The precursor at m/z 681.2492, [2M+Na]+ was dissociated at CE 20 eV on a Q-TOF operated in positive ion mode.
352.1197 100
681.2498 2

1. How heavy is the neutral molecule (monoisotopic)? 329.1297
2. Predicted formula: C15H23NO5S
3. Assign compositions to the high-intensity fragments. 352.1197 C15H23NNaO5S+
